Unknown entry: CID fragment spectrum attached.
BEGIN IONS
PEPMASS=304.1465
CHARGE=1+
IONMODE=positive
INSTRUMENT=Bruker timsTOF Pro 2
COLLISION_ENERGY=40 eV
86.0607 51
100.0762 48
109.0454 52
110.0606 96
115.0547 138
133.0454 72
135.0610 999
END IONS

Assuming [M+H]+, what neutral mass results? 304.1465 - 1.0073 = 303.1392 Da.
Formula: C16H18FN3O2, +3.0 ppm, RDBE 9 (one of 28 candidates at 10 ppm).
Fragment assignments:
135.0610 C9H8F+, loss of C7H11N3O2
133.0454 C9H6F+, loss of C7H13N3O2
115.0547 C9H7+, loss of C7H12FN3O2
109.0454 C7H6F+, loss of C9H13N3O2; fluorobenzyl
86.0607 C4H8NO+, loss of C12H11FN2O
The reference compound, CCc1onc(C)c1NC(=O)NC1CCc2cc(F)ccc21, has the formula C16H18FN3O2.
